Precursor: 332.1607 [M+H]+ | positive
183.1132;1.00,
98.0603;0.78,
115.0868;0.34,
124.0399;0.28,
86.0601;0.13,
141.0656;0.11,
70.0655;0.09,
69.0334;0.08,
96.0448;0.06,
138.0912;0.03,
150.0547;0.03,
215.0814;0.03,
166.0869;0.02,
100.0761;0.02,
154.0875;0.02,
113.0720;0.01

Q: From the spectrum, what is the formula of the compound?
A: C17H21N3O4
Q: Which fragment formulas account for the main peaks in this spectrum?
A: 183.1132 C9H15N2O2+, 141.0656 C6H9N2O2+, 124.0399 C6H6NO2+, 115.0868 C5H11N2O+, 98.0603 C5H8NO+, 86.0601 C4H8NO+, 70.0655 C4H8N+, 69.0334 C4H5O+
Q: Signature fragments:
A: 70.0655 = pyrrolinium (proline/pyrrolidine immonium)
Q: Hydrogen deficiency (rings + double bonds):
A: 9
Q: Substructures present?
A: amide; methoxy; nitrile; benzene ring; pyrrolidine
Q: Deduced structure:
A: COc1cc(C#N)ccc1OCCCC(=O)N1CCC(C(N)=O)C1
Q: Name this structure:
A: 1-[4-(4-cyano-2-methoxyphenoxy)butanoyl]pyrrolidine-3-carboxamide
Q: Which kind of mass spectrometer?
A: Bruker timsTOF Pro 2
Q: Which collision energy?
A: 40 eV
Q: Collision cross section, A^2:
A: 183.6
